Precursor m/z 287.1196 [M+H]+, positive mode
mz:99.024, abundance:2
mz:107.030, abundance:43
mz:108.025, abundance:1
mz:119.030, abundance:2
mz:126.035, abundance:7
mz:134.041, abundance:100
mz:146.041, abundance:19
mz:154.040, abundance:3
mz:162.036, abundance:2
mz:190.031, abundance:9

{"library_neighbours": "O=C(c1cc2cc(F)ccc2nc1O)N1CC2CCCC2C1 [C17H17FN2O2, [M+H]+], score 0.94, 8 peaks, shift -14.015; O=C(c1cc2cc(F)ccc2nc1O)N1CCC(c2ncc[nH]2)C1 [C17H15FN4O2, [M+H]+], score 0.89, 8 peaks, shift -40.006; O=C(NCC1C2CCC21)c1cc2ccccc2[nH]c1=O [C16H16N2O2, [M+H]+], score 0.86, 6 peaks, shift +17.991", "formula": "C16H15FN2O2", "fragments": "190.031 C10H5FNO2+, 146.041 C9H5FN+, 134.041 C8H5FN+", "smiles": "O=C(c1cc2cc(F)ccc2nc1O)N1CC2CCC2C1", "name": "3-[(1R,5S)-3-azabicyclo[3.2.0]heptane-3-carbonyl]-6-fluoroquinolin-2-ol", "instrument": "Bruker timsTOF Pro 2", "collision_energy": "60 eV", "ccs": "163.4"}
